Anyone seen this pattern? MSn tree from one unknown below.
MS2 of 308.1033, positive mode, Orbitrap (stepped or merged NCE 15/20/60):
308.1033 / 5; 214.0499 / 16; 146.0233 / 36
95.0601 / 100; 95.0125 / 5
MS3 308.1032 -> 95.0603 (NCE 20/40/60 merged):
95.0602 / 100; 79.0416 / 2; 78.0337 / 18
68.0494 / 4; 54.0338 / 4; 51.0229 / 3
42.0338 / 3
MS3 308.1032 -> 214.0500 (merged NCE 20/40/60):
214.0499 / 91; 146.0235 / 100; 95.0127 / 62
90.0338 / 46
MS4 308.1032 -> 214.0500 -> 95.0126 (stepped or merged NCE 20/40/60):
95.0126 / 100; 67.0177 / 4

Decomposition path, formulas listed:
C17H14N3O3+ -(C12H7NO3)-> C5H7N2+
C17H14N3O3+ -(C5H6N2)-> C12H8NO3+ -(C7H5NO)-> C5H3O2+
Adduct: [M+H]+
Formula: C17H13N3O3
Smiles: O=C(Nc1ccccc1C(=O)Nc1ccncc1)c1ccco1
